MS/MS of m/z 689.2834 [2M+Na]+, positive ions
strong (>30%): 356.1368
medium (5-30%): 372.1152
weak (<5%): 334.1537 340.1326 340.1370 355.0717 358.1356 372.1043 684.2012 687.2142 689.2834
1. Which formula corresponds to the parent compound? C20H19N3O2
2. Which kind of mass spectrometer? Bruker timsTOF Pro 2
3. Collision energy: 20 eV
4. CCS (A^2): 252.1
